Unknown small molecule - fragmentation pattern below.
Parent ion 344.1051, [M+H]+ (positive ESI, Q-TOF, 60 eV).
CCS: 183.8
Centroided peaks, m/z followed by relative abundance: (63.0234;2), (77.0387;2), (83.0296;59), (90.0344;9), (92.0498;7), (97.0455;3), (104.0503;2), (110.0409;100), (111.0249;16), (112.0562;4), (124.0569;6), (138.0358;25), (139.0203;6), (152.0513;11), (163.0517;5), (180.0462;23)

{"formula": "C17H14FN3O4", "smiles": "CC(=O)Nc1ccc(F)c(C(=O)Nc2ccc3c(c2)oc(=O)n3C)c1"}
